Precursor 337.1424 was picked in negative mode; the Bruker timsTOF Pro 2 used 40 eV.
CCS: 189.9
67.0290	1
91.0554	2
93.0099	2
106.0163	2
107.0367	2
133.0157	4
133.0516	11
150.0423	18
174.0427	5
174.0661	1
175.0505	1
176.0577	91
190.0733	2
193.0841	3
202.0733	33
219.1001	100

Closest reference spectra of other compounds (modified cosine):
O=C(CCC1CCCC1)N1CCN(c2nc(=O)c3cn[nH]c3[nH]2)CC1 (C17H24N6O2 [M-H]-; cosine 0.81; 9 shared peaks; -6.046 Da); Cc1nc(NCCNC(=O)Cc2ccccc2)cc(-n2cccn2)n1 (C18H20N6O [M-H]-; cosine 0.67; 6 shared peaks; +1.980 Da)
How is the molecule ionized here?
[M-H]-
Possible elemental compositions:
C11H23ClF4N4O (+0.1 ppm), C17H18N6O2 (+1.6 ppm), C15H28Cl2N2O2 (-9.2 ppm); 56 CHNOPSFCl formulas within 10 ppm
Suggest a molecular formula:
C17H18N6O2
Which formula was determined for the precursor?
C17H17N6O2-
Which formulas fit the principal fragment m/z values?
219.1001 C9H11N6O-, 202.0733 C9H8N5O-, 176.0577 C7H6N5O-, 174.0427 C7H4N5O-, 150.0423 C5H4N5O-
Which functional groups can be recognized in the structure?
amide; benzene ring; piperazine; pyrazole; pyrimidine
Top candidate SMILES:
O=C(Cc1ccccc1)N1CCN(c2nc(=O)c3cn[nH]c3[nH]2)CC1
What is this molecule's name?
6-[4-(2-phenylacetyl)piperazin-1-yl]-1H,4H,7H-pyrazolo[3,4-d]pyrimidin-4-one
